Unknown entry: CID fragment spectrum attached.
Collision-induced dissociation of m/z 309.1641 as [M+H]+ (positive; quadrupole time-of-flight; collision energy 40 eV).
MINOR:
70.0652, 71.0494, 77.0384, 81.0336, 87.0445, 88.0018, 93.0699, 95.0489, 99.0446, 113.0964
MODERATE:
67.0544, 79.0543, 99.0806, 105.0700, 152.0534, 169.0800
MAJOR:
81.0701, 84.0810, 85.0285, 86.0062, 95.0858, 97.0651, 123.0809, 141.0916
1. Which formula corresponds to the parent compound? C16H24N2O2S
2. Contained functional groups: amide; piperidine; thiazole
3. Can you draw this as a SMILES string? C1CCCN(C(=O)CCC2CCCCO2)C1c1nccs1
4. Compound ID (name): 3-(oxan-2-yl)-1-[2-(1,3-thiazol-2-yl)piperidin-1-yl]propan-1-one
